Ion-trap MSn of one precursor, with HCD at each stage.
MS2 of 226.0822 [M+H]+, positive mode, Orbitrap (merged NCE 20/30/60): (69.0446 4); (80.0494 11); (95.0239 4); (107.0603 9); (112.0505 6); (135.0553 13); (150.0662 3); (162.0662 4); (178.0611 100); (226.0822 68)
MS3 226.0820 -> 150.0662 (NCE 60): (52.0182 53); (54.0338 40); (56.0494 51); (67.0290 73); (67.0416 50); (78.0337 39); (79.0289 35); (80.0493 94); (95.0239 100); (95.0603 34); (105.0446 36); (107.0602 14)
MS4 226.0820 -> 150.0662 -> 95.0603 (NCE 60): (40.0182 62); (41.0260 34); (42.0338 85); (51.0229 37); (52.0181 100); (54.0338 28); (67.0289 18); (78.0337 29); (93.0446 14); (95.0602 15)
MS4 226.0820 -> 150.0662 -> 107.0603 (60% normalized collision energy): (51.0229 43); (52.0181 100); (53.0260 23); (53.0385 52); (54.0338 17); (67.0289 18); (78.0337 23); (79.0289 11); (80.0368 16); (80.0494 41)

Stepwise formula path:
C9H12N3O4+ -(C2H4O3)-> C7H8N3O+ -(C2HNO)-> C5H7N2+
C9H12N3O4+ -(C2H4O3)-> C7H8N3O+ -(CHNO)-> C6H7N2+
FORMULA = C9H11N3O4
SMILES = N=c1ccn2c(n1)OC1C(O)C(CO)OC12
NAME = Ancitabine
